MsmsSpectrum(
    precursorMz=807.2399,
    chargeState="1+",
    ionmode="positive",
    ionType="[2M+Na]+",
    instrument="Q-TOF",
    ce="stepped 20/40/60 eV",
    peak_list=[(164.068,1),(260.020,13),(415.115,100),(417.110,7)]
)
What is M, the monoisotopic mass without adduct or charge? 392.1251
Top-ranked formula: C18H21ClN4O4
Which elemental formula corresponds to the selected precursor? C36H42Cl2N8NaO8+
How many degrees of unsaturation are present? 10
Top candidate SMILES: Cc1c(C(=O)N(CCC(=O)O)C2CCOCC2)nnn1-c1ccccc1Cl
